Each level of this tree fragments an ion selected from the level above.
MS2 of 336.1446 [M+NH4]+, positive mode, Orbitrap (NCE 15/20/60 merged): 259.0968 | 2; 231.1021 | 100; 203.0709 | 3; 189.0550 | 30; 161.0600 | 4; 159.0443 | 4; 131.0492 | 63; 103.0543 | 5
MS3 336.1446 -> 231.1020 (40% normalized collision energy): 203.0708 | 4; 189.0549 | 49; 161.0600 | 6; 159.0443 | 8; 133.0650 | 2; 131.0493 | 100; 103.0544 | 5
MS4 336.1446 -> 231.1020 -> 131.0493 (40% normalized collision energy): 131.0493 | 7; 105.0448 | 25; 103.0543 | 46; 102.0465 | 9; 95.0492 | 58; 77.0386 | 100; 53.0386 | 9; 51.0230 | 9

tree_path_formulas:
C17H22NO6+ -(C3H7NO3)-> C14H15O3+ -(C5H8O2)-> C9H7O+
{"formula": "C17H18O6", "class": "Coumarins and derivatives", "np_class": "Shikimates and Phenylpropanoids > Coumarins > Simple coumarins", "smiles": "c1cc(=O)oc2c(C(OC(C)=O)C(=O)C(C)C)c(OC)ccc12", "name": "Hainanmurpanin"}
